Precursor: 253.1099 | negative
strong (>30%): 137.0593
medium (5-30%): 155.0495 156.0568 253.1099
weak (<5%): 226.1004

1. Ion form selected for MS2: [M-H]-
2. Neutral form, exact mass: 254.1168
3. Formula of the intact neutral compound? C14H14N4O
4. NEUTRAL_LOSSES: CHN (hydrogen cyanide) to 226.1004
5. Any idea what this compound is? 4-({[5-(cyclopropylmethyl)-1,3,4-oxadiazol-2-yl]amino}methyl)benzonitrile
6. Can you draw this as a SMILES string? N#Cc1ccc(CNc2nnc(CC3CC3)o2)cc1
7. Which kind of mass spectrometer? Bruker timsTOF Pro 2
8. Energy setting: stepped 20/40/60 eV
9. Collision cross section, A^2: 178.7
